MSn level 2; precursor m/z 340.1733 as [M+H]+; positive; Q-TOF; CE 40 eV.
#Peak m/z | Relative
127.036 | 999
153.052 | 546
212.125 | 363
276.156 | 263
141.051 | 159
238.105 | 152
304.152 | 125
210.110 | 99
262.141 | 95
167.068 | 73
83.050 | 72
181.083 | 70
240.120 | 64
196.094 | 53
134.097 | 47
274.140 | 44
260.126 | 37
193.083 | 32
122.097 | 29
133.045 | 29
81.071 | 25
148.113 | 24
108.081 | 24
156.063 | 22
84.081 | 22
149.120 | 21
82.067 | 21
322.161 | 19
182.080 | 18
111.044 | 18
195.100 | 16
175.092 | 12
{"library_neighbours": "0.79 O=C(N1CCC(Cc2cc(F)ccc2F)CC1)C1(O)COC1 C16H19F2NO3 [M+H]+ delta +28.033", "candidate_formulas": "C13H21N7O4 (+1.5 ppm), C18H26FNO2S (-2.4 ppm), C18H23F2NO3 (+4.2 ppm), C8H21F4N7O3 (+5.4 ppm), C21H22FNO2 (+7.6 ppm); 35 CHNOPSFCl formulas within 10 ppm", "formula": "C18H23F2NO3", "smiles": "O=C(C(O)C1(O)CCC1)N1CCC(Cc2cc(F)ccc2F)CC1"}
